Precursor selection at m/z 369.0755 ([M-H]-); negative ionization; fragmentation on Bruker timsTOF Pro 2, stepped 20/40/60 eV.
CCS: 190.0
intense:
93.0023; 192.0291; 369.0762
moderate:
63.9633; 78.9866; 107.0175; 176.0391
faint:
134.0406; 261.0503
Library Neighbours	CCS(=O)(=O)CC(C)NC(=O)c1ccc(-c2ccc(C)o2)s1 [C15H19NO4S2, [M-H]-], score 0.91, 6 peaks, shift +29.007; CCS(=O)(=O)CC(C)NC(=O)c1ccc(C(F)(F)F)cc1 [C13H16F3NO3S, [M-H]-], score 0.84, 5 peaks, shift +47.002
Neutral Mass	370.0821
Candidate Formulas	C16H19FN2O3S2 (+1.8 ppm), C23H14O5 (-3.6 ppm), C12H23F4O2PS2 (+3.9 ppm); 161 CHNOPSFCl formulas within 10 ppm
Formula	C16H19FN2O3S2
Fragments	192.0291 C10H7FNS-; 93.0023 C2H5O2S-; 63.9633 O2S-
Smiles	c1(C(=O)NC(C)CS(=O)(=O)CC)cnc(Cc2ccc(F)cc2)s1
